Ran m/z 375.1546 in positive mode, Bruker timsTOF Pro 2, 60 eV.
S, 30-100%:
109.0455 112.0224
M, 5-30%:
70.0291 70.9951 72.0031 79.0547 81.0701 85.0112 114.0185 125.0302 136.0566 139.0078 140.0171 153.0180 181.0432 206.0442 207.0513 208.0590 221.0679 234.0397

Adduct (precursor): [M+H]+
Q: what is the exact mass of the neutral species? 374.1464
State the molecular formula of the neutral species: C20H23FN2O2S
DBE: 10
Which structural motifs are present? amide; benzene ring; morpholine; thiazole; aryl fluoride
Resolved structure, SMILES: Cc1nc(Cc2ccc(F)cc2)sc1C(=O)N1CCOCC12CCCC2
